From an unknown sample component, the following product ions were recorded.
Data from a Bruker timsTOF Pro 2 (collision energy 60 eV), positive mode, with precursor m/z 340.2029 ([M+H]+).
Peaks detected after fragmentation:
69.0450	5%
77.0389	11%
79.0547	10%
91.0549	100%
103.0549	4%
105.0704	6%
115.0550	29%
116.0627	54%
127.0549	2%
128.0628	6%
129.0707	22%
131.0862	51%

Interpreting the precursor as [M+H]+ gives M = 340.2029 - 1.0073, i.e. 339.1956 Da.
Of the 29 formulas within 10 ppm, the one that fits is C20H25N3O2 (+2.8 ppm, RDBE 10).
How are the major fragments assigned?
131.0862 C10H11+, loss of C10H15N3O2
129.0707 C10H9+, loss of C10H17N3O2
116.0627 C9H8+, loss of C11H18N3O2
115.0550 C9H7+, loss of C11H19N3O2
91.0549 C7H7+, loss of C13H19N3O2
Taken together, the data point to rac-N-[(1R,2R)-2-hydroxy-4-[(1H-pyrazol-1-yl)methyl]cyclopentyl]-1-(3-methylphenyl)cyclopropane-1-carboxamide (C20H25N3O2; Cc1cccc(C2(C(=O)NC3CC(Cn4cccn4)CC3O)CC2)c1).
